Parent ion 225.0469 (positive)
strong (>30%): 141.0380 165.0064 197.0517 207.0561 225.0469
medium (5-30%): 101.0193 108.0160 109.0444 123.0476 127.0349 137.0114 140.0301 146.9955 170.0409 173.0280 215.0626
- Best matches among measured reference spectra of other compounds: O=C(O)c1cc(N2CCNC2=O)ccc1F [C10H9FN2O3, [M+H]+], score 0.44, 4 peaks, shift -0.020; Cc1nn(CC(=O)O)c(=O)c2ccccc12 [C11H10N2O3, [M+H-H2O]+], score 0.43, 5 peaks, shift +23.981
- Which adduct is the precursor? [M+H-H2O]+
- Neutral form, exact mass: 242.0503
- Formulas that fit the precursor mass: C8H10F4N2S (+0.4 ppm), C10H8F2N2O3 (-0.5 ppm), C14H11O2P (+2.2 ppm), C11H12FO3P (-2.6 ppm), C13H7FN2O2 (+4.3 ppm); 13 CHNOPSFCl formulas within 5 ppm
- Elemental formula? C10H8F2N2O3
- Peak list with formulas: 197.0517 C9H7F2N2O+, 173.0280 C7H5F2NO2+, 170.0409 C8H6F2NO+, 141.0380 C7H5F2N+, 140.0301 C7H4F2N+, 123.0476 C7H6FN+, 109.0444 C7H6F+
- Which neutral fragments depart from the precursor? CO (carbon monoxide) to 197.0517
- Detected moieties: carboxylic acid, urea, benzene ring, aryl fluoride
- Can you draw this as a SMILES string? O=C(O)c1cc(N2CCNC2=O)c(F)cc1F
- MS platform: Orbitrap ID-X
- CE: merged NCE 20/30/60
